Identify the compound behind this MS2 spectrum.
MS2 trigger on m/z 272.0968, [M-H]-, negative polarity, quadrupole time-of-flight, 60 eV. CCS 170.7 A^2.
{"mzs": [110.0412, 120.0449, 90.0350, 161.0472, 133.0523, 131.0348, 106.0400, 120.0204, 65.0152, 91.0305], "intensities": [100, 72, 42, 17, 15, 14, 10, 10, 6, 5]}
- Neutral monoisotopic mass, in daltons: 273.1026
- Molecular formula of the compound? C13H12FN5O
- Structure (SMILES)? Cc1nn(CC(=O)Nc2cccc(F)c2)c(N)c1C#N
